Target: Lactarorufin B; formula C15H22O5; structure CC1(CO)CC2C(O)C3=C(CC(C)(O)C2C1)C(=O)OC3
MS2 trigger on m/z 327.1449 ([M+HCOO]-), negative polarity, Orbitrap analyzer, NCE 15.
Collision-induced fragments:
44.998	999	CHO2-
237.148	23	C14H21O3-
281.138	677	C15H21O5-
327.143	448
